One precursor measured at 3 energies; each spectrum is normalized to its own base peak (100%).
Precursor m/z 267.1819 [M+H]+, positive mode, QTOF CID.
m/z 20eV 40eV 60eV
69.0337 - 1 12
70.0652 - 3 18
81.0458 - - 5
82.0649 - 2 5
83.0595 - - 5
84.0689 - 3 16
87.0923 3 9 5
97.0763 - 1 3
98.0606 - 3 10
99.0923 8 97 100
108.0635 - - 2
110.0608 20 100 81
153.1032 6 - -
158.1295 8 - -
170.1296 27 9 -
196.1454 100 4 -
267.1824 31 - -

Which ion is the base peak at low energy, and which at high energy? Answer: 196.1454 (C10H18N3O+) and 99.0923 (C5H11N2+), respectively.
Top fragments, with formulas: 196.1454 C10H18N3O+, 170.1296 C8H16N3O+, 110.0608 C6H8NO+, 99.0923 C5H11N2+, 98.0606 C5H8NO+, 84.0689 C4H8N2+, 70.0652 C4H8N+, 69.0337 C4H5O+. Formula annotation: C13H22N4O2. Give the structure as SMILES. Cc1nc(CN2CCN(C(=O)C(C)N)CC2)oc1C. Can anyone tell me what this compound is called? (2R)-2-amino-1-{4-[(4,5-dimethyl-1,3-oxazol-2-yl)methyl]piperazin-1-yl}propan-1-one.
